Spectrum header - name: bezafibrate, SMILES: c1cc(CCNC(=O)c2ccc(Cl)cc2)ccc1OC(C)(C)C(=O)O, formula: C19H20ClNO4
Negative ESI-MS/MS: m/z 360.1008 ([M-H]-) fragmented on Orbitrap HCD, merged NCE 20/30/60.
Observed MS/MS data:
SMALL, ≤ 5 %: 360.1009
MEDIUM, 5–30 %: 154.0061; 85.0290; 296.1085; 135.0249
LARGE, > 30 %: 274.0632; 41.9982 [CNO-]
